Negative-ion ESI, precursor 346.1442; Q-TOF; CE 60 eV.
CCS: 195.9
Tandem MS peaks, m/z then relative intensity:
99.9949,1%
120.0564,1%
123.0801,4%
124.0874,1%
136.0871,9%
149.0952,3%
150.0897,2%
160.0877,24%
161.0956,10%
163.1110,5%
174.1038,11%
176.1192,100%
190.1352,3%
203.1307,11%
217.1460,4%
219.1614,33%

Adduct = [M-H]-
Formula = C17H22ClN5O
Smiles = C1(C2CN(C(=O)c3cc(Cl)c[nH]3)CC2c2nc(C(C)C)n[nH]2)CC1
